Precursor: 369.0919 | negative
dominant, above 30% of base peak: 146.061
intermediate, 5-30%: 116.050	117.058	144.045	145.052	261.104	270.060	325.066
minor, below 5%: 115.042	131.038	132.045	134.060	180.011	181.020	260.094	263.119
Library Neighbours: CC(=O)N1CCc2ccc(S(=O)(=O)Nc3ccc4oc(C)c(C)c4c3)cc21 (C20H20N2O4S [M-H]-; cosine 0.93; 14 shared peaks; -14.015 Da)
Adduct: [M-H]-
Formula: C19H18N2O4S
Smiles: CC(=O)N1CCc2ccc(S(=O)(=O)Nc3ccc4occ(C)c4c3)cc21
Instrument: Bruker timsTOF Pro 2
Collision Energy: 60 eV
Ccs: 187.3
